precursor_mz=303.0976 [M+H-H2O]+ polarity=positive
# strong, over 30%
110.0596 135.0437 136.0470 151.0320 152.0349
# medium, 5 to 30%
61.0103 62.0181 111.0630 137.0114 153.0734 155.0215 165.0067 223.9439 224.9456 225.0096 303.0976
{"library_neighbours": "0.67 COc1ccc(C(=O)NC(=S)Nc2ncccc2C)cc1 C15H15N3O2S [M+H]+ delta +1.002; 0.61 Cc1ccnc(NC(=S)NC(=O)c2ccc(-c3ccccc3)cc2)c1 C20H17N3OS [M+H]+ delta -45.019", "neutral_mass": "320.1008", "candidate_formulas": "C15H16N2O6 (+0.2 ppm), C14H22FO3PS (-0.8 ppm), C15H22ClFO2S (-1.3 ppm); 36 CHNOPSFCl formulas within 5 ppm", "formula": "C15H16N2O6", "fragments": "137.0114 C6H3NO3+; 135.0437 C8H7O2+", "rdbe": "9", "smiles": "Cc1cc(NC(=O)COC(=O)C2C3CC4OC(=O)C2C4C3)no1", "instrument": "Orbitrap ID-X", "collision_energy": "stepped or merged NCE 20/30/60"}
